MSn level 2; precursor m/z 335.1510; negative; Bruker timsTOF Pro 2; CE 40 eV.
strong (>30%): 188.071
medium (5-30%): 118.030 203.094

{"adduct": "[M-H]-", "formula": "C19H20N4O2", "smiles": "COc1ccc(-c2nc(CNC(=O)Cc3ccc(C)cc3)n[nH]2)cc1"}
